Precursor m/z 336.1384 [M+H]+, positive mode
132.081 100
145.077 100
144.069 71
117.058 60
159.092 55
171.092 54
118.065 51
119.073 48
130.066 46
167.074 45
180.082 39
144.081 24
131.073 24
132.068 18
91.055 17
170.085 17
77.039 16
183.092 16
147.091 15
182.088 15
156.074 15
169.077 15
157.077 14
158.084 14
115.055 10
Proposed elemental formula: C16H21N3O3S. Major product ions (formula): 145.077 C9H9N2+, 144.069 C9H8N2+, 132.081 C9H10N+. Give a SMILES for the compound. CCS(=O)(=O)N1CCc2c(cccc2NCc2cc(C)on2)C1. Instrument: Bruker timsTOF Pro 2. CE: 60 eV. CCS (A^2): 173.8.
